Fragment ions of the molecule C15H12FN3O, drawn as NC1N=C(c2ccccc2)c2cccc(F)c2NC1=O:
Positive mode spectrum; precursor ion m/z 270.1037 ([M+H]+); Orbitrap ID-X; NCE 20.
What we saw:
253.0770:999[C15H10FN2O+] 225.0821:284[C14H10FN2+] 252.0931:95[C15H11FN3+]
